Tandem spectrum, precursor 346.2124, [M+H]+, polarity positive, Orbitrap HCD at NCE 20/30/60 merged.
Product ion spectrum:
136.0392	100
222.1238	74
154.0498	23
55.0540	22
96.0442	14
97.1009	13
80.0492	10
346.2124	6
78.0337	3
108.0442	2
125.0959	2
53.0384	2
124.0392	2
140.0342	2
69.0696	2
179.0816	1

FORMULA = C19H27N3O3
SMILES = COc1ncccc1C(=O)N1CCN(C(=O)CC2CCCCC2)CC1
